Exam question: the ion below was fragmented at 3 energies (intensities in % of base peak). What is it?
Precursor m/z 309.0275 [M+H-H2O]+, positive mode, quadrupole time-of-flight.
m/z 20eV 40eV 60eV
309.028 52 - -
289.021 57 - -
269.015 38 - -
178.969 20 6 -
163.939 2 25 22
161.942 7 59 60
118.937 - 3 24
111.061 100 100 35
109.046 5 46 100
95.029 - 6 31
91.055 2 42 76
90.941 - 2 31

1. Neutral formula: C11H13ClF2N2O3S
2. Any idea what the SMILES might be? O=C(NCC1(O)CCC(F)(F)CC1)c1snc(O)c1Cl
3. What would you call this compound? 4-chloro-N-[(4,4-difluoro-1-hydroxycyclohexyl)methyl]-3-hydroxy-1,2-thiazole-5-carboxamide
